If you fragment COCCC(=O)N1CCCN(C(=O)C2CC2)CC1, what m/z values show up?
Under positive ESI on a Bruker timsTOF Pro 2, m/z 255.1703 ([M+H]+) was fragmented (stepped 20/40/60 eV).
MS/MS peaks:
Mass, Rel. Int.
69.0345, 134
84.0817, 114
101.1080, 621
112.0763, 99
126.0919, 222
144.1027, 99
152.1077, 66
155.1186, 485
169.1342, 999
187.1449, 980
223.1448, 908
255.1712, 494
CCS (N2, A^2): 153.1
